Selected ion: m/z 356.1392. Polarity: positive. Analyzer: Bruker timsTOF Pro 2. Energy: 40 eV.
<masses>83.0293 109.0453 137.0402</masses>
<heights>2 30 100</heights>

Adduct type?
[M+H]+
Neutral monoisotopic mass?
355.1308
Which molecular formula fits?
C17H17F4N3O
Fragment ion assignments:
137.0402 C8H6FO+; 109.0453 C7H6F+
Structure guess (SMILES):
Cc1ccc(F)cc1C(=O)N1CCCC(c2ncc(C(F)(F)F)[nH]2)C1
